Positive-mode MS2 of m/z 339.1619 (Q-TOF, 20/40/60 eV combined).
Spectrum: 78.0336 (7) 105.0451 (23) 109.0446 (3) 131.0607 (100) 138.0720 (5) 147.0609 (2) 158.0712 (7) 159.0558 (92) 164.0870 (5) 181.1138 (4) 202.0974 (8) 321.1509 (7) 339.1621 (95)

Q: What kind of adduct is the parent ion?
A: [M+H]+
Q: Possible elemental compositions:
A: C19H19FN4O (+1.0 ppm), C11H18N10O3 (-5.1 ppm), C14H28ClN2O3P (+6.0 ppm); 49 CHNOPSFCl formulas within 10 ppm
Q: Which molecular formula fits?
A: C19H19FN4O
Q: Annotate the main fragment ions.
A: 321.1509 C19H18FN4+, 202.0974 C11H12N3O+, 164.0870 C10H11FN+, 159.0558 C9H7N2O+, 158.0712 C9H8N3+, 138.0720 C8H9FN+, 131.0607 C8H7N2+, 105.0451 C6H5N2+
Q: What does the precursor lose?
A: H2O (water) to 321.1509
Q: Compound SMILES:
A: O=C(Cc1cn2ccccc2n1)N1CCNCC1c1cccc(F)c1
